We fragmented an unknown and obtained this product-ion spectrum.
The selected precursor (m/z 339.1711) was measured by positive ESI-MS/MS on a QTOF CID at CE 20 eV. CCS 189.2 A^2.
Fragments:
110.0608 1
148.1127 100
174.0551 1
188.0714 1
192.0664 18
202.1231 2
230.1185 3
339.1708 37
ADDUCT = [M+H]+
NEUTRAL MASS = 338.1630
PRECURSOR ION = C20H23N2O3+
FRAGMENTS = 230.1185 C14H16NO2+, 192.0664 C10H10NO3+, 148.1127 C10H14N+
FORMULA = C20H22N2O3
RDBE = 11
GROUPS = amide, lactam, phenol, benzene ring
SMILES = CC(C)c1cccc(N2CC(C(=O)Nc3ccccc3O)CC2=O)c1
